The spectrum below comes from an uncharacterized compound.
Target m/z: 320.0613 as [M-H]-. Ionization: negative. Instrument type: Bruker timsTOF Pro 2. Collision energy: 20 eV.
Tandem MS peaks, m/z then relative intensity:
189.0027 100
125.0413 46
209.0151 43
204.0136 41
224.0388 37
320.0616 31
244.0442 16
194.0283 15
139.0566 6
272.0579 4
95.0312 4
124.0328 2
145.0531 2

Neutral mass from [M-H]-: 320.0613 + 1.0073 = 321.0686 Da.
Elemental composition C12H16FNO6S (+1.1 ppm, RDBE 5), picked from 67 formulas within 10 ppm.
Fragment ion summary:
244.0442 C10H11FNO3S-, loss of C2H4O3
224.0388 C10H10NO3S-, loss of C2H5FO3
209.0151 C9H7NO3S-, loss of C3H8FO3
204.0136 C7H7FNO3S-, loss of C5H8O3
189.0027 C7H6FO3S-, loss of C5H9NO3
125.0413 C7H6FO-, loss of C5H9NO5S
95.0312 C6H4F-, loss of C6H11NO6S
Everything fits COCC(C)(NS(=O)(=O)c1cccc(OC)c1F)C(=O)O, a C12H16FNO6S molecule.
